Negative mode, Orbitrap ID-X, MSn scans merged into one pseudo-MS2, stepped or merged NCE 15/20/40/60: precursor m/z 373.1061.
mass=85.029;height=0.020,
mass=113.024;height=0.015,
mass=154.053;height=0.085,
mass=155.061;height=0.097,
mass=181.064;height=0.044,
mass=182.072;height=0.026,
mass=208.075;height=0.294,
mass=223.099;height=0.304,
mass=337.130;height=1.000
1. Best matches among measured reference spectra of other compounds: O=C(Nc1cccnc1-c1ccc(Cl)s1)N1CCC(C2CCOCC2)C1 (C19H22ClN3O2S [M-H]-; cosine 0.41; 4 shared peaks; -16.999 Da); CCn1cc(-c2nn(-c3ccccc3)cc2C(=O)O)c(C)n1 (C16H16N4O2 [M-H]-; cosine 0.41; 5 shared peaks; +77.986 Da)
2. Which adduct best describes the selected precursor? [M+Cl]-
3. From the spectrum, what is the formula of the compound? C18H18N4O3
4. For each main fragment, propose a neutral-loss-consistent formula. 337.130 C18H17N4O3-; 223.099 C13H11N4-
5. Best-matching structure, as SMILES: Cc1nn(-c2ccccc2)c2ncc(NC(=O)C3(O)CCOC3)cc12
